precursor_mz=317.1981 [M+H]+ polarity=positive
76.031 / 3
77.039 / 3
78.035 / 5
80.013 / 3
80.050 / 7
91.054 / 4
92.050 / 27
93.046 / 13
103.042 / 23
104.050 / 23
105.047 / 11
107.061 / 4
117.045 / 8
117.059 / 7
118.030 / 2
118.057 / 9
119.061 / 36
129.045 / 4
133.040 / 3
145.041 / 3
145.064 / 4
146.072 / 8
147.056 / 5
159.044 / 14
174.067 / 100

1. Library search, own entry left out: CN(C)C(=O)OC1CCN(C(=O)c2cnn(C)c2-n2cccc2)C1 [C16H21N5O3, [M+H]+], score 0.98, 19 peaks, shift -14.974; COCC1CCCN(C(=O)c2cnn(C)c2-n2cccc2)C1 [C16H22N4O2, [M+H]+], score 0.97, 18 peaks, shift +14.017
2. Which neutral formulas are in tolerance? C12H27F3N4S (-0.1 ppm), C17H24N4O2 (+2.8 ppm), C14H28ClF3N2 (+4.8 ppm), C10H21FN10O (+7.7 ppm), C22H24N2 (-9.9 ppm); 19 CHNOPSFCl formulas within 10 ppm
3. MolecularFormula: C17H24N4O2
4. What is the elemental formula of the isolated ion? C17H25N4O2+
5. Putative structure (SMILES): CC1(C)CC(O)CCN(C(=O)c2cnn(C)c2-n2cccc2)C1
6. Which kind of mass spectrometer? Bruker timsTOF Pro 2
7. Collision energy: 60 eV
